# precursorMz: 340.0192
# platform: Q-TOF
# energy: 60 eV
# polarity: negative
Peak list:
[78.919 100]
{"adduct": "[M-H]-", "neutral_mass": "341.0263", "formula": "C14H16BrNO4", "fragments": "78.919 Br-", "diagnostic_ions": "78.919 = bromide", "rdbe": "7", "smiles": "COc1ccc(C(C)NC(=O)C2CC2C(=O)O)cc1Br"}
